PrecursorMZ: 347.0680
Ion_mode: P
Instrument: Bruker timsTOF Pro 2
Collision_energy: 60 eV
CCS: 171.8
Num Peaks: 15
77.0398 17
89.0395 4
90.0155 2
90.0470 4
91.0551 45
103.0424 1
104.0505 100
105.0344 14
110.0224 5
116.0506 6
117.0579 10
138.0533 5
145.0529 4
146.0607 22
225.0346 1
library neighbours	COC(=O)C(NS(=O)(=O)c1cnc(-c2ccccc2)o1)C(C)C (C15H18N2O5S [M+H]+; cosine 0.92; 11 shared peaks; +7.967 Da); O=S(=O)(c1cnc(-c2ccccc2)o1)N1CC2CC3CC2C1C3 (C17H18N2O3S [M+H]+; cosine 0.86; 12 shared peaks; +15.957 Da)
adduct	[M+H]+
neutral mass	346.0599
formula	C14H13F3N2O3S
fragments	138.0533 C5H7F3N+; 110.0224 C3H3F3N+
rdbe	8
groups	sulfonamide, benzene ring, trifluoromethyl
smiles	O=S(=O)(NC1(CC(F)(F)F)CC1)c1cnc(-c2ccccc2)o1
name	2-phenyl-N-[1-(2,2,2-trifluoroethyl)cyclopropyl]-1,3-oxazole-5-sulfonamide
